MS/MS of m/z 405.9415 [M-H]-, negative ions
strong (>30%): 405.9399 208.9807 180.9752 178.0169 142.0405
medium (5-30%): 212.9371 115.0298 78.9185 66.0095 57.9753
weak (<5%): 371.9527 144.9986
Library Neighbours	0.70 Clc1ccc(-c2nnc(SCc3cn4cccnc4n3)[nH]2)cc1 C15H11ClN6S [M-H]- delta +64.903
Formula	C16H11BrClN3OS
Fragments	212.9371 C8H6BrS-, 178.0169 C8H5ClN3-, 142.0405 C8H4N3-, 78.9185 Br-, 66.0095 C2N3-
Diagnostic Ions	78.9185 = bromide
Smiles	O=C(CSc1n[nH]c(-c2ccccc2Cl)n1)c1ccc(Br)cc1
Instrument	Orbitrap ID-X, MSn scans merged into one pseudo-MS2
Collision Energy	NCE 20/30/40/60 merged
